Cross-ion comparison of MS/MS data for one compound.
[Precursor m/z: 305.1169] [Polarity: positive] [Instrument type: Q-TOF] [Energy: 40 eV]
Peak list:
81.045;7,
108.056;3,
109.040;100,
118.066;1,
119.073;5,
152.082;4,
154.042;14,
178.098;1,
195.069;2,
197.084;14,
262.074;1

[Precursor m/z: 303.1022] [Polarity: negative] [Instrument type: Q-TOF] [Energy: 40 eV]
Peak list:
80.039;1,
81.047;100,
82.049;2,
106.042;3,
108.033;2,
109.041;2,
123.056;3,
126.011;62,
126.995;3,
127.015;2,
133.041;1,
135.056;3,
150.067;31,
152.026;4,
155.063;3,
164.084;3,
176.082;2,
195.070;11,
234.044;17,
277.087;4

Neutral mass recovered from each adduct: 304.1096 from 305.1169 as [M+H]+, 304.1095 from 303.1022 as [M-H]-.
{"formula": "C15H17ClN4O", "fragments": "from the [M+H]+ precursor, 197.084 C10H14ClN2+; 154.042 C8H9ClN+; 119.073 C8H9N+; 109.040 C5H5N2O+; 81.045 C4H5N2+", "smiles": "C(=O)(c1c[nH]c(C)n1)N1CCN(c2ccc(Cl)cc2)CC1"}
